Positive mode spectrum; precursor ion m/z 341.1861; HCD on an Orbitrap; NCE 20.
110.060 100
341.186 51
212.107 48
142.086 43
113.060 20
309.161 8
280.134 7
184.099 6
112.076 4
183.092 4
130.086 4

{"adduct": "[M+H]+", "candidate_formulas": "C20H24N2O3 (+0.4 ppm), C12H26ClFN6O2 (-0.5 ppm), C17H28ClF3O (+2.2 ppm), C16H28F3O2P (+2.7 ppm); 22 CHNOPSFCl formulas within 5 ppm", "formula": "C20H24N2O3", "precursor_ion": "C20H25N2O3+", "fragments": "309.161 C19H21N2O2+, 212.107 C14H14NO+, 142.086 C7H12NO2+, 113.060 C6H9O2+, 110.060 C6H8NO+", "neutral_losses": "CH4O (methanol) to 309.161", "smiles": "COCC1(C(=O)Nc2ccc(Oc3ccc(C)cc3)cc2)CCNC1"}
